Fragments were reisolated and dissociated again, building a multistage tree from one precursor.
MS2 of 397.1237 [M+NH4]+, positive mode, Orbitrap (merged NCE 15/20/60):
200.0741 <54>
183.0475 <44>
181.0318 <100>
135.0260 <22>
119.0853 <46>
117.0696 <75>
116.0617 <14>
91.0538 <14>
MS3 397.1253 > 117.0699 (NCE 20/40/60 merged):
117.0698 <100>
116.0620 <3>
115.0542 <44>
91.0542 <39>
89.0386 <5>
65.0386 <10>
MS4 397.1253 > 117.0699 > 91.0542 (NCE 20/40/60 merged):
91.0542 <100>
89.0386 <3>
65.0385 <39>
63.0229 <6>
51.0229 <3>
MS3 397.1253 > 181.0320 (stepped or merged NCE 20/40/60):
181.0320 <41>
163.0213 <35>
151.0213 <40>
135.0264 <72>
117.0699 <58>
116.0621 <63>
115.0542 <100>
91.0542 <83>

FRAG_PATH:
C18H25N2O4S2+ -(C9H16N2O4S2)-> C9H9+ -(C2H2)-> C7H7+
C18H25N2O4S2+ -(C9H16N2O2S)-> C9H9O2S+
{"formula": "C18H21NO4S2", "smiles": "Cc1ccc(CCS(=O)(=O)NC2CS(=O)(=O)Cc3ccccc32)cc1"}
